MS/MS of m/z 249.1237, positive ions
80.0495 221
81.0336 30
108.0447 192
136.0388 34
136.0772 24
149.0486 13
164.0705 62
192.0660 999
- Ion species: [M+H]+
- Composition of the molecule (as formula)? C13H16N2O3
- Key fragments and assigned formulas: 192.0660 C10H10NO3+, 108.0447 C6H6NO+, 80.0495 C5H6N+
- What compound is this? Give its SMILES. CCC(=O)Nc1ccc(O)c(C(=O)NC2CC2)c1
- Instrument: Bruker timsTOF Pro 2
- Which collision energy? 20/40/60 eV combined
- Collision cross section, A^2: 158.7
